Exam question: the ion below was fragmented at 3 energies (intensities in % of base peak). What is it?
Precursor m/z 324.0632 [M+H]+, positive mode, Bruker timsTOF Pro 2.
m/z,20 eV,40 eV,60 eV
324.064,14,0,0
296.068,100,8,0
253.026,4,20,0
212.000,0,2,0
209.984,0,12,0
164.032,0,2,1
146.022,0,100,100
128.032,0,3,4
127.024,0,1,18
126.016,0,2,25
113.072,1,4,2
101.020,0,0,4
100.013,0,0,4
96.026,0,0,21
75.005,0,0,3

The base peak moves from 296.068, C10H13F3N3O2S+, at the lowest energy to 146.022, C6H3F3N+, at the highest.
- Product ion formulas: 296.068 C10H13F3N3O2S+, 253.026 C8H8F3N2O2S+, 209.984 C6H3F3NO2S+, 146.022 C6H3F3N+
- What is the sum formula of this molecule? C11H12F3N3O3S
- Inferred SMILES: CC1C(=O)NCCN1S(=O)(=O)c1ccc(C(F)(F)F)nc1
